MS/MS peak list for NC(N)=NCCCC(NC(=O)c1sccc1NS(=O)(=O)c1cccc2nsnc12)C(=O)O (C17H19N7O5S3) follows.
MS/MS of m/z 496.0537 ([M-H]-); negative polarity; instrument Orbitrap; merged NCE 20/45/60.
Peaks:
abundant: 496.052 [C17H18N7O5S3-] | less abundant: 232.000, 135.002 [C6H3N2S-], 153.012 [C6H5N2OS-], 229.984, 150.997 [C6H3N2OS-], 131.082, 198.964 [C6H3N2O2S2-], 199.083 [C7H11N4O3-], 114.056 [C5H8NO2-] | low abundance: 295.962 [C10H6N3O2S3-], 410.041, 338.967 [C11H7N4O3S3-], 57.975, 156.077 [C6H10N3O2-], 435.035 [C16H15N6O3S3-], 288.013, 452.063 [C16H18N7O3S3-], 173.104 [C6H13N4O2-]
